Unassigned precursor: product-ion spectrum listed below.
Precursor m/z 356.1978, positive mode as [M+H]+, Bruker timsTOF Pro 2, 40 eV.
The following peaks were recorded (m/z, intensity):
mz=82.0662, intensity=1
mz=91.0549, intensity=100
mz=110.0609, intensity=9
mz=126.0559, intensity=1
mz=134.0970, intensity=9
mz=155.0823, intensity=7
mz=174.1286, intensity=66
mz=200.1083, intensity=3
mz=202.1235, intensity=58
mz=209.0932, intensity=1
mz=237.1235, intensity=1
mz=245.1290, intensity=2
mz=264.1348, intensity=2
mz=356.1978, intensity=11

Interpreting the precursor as [M+H]+ gives M = 356.1978 - 1.0073, i.e. 355.1905 Da.
With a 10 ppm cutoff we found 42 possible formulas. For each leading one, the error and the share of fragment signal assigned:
C17H26FN3O4 -0.6 ppm, 97%
C20H25N3O3 +2.6 ppm, 99%
C14H26N7O2P +5.5 ppm, 99%
C13H22FN9O2 +7.0 ppm, 99%
Candidate C20H25N3O3 preferred (+2.6 ppm, RDBE 10); candidates such as C14H26N7O2P achieve the same coverage only with more heteroatom kinds.
Sub-formulas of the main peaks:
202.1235 C13H16NO+, loss of C7H10N2O2
174.1286 C12H16N+, loss of C8H10N2O3
134.0970 C9H12N+, loss of C11H14N2O3
110.0609 C6H8NO+, loss of C14H18N2O2
91.0549 C7H7+, loss of C13H19N3O3; benzyl/tropylium
The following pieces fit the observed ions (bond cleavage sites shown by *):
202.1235 *C(=O)C1CCCN(Cc2ccccc2)C1
174.1286 *C1CCCN(Cc2ccccc2)C1
110.0609 *C(=O)C1CCCN(*)C1
91.0549 *Cc1ccccc1
Result: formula C20H25N3O3, SMILES O=C(C1CCCN(Cc2ccccc2)C1)N1CC(c2cc(CO)on2)C1
